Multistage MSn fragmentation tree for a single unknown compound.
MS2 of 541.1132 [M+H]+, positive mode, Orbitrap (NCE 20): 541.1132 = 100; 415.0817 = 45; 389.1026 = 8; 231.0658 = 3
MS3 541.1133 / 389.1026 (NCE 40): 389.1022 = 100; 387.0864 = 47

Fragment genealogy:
C30H21O10+, minus C7H4O4 gives C23H17O6+
Composition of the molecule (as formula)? C30H20O10
Is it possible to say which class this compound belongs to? Phenylpropanoids and polyketides > Flavonoids > Biflavonoids and polyflavonoids
Putative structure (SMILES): O=C1c2c(O)cc(O)cc2OC(c2ccc(O)cc2)C1c1c(O)cc(O)c2c(=O)cc(-c3ccc(O)cc3)oc12
Compound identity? Volkensiflavone
Dominant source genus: Garcinia
